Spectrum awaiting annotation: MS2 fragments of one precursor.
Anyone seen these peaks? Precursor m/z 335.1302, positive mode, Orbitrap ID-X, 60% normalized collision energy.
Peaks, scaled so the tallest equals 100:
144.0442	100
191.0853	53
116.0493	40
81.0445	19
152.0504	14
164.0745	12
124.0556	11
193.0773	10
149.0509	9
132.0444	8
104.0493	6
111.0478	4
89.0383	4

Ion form [M+H]+; neutral M computed as 335.1302 - 1.0073 = 334.1229.
formula_candidates=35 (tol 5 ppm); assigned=C19H15FN4O; error=-0.2 ppm; rdbe=14
Fragment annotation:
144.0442 C9H6NO+, loss of C10H10FN3
132.0444 C8H6NO+, loss of C11H10FN3
116.0493 C8H6N+, loss of C11H10FN3O
111.0478 C6H6FN+, loss of C13H10N3O
104.0493 C7H6N+, loss of C12H10FN3O
89.0383 C7H5+, loss of C12H11FN4O
81.0445 C4H5N2+, loss of C15H11FN2O
Portions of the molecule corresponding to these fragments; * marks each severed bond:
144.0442 *C(=O)c1cccc(C#N)c1C
132.0444 *NC(=O)c1cccc(*)c1C
116.0493 *c1cccc(C#N)c1C
111.0478 *Nc1ccc(*)c(F)c1
All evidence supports C19H15FN4O with the connectivity Cc1c(C#N)cccc1C(=O)Nc1ccc(-n2ccnc2C)c(F)c1.
